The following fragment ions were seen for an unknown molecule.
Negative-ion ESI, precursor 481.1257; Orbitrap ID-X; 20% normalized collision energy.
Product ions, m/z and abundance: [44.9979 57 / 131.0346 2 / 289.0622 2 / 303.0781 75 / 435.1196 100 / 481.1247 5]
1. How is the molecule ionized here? [M+HCOO]-
2. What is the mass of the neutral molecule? 436.1289
3. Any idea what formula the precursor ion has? C23H26ClO9-
4. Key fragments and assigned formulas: 435.1196 C22H24ClO7-, 303.0781 C17H16ClO3-
5. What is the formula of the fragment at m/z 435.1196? C22H24ClO7-
6. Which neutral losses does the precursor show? CH2O2 (formic acid from the adduct) to 435.1196
7. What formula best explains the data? C22H25ClO7
8. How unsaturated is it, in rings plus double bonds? 10
9. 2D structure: CCOc1ccc(Cc2cc(C34OCC(CO)(O3)C(O)C(O)C4O)ccc2Cl)cc1
10. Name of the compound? Ertugliflozin
